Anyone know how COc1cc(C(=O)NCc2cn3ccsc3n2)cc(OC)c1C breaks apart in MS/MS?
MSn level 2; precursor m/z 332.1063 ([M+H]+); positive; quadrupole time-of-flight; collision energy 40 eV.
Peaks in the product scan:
**MAJOR [> 30 %]** 137.018 [C6H5N2S+] 179.071 [C10H11O3+]
**MODERATE [5–30 %]** 91.055 [C7H7+] 111.002 123.081 [C8H11O+] 136.053 151.076 [C9H11O2+]
**MINOR [≤ 5 %]** 77.039 [C6H5+] 93.070 [C7H9+] 108.057 285.033 [C14H9N2O3S+]
Collision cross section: 184.5
